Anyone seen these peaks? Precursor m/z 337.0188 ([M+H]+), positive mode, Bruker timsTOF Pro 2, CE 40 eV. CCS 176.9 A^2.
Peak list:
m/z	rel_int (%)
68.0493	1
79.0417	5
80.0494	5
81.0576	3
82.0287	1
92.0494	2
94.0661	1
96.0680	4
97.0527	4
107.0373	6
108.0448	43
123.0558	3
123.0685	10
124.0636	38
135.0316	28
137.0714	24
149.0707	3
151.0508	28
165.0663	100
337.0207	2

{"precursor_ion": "C14H14BrN2O3+", "formula": "C14H13BrN2O3", "rdbe": "9", "groups": "amide, benzene ring, pyridine, aryl bromide", "smiles": "Cn1cc(NC(=O)COc2ccc(Br)cc2)ccc1=O", "name": "2-(4-bromophenoxy)-N-(1-methyl-6-oxo-1,6-dihydropyridin-3-yl)acetamide"}
